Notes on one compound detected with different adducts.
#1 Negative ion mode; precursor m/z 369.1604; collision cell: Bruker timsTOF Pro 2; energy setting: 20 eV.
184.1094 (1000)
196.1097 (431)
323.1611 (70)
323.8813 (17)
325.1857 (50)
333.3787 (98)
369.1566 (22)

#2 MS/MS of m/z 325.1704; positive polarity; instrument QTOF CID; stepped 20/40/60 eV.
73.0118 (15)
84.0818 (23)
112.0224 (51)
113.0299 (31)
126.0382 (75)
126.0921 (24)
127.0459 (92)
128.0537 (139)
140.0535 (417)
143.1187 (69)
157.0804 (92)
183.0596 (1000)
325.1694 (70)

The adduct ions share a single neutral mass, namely 324.1622 from 369.1604 as [M+HCOO]-; 324.1631 from 325.1704 as [M+H]+.
What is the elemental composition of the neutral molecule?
C15H24N4O2S
Assign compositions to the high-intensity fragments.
from the [M+HCOO]- precursor, 196.1097 C9H14N3O2-, 184.1094 C8H14N3O2-
Elucidated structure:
CC(=O)N1CCC(NC(=O)NCC(C)c2nc(C)cs2)CC1
